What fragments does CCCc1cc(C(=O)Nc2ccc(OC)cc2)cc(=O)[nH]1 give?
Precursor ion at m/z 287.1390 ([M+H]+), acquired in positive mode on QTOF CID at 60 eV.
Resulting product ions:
s [over 30%]: m/z 137.084 [C8H11NO+], 108.045 [C6H6NO+], 91.042 [C6H5N+]
m [5 to 30%]: m/z 136.077 [C8H10NO+], 122.060 [C7H8NO+], 109.052 [C6H7NO+], 104.050 [C7H6N+], 95.050 [C6H7O+], 91.054 [C7H7+], 80.051 [C5H6N+], 77.039 [C6H5+]
w [up to 5%]: m/z 132.088, 125.048, 118.067 [C8H8N+], 93.071, 93.058 [C6H7N+]
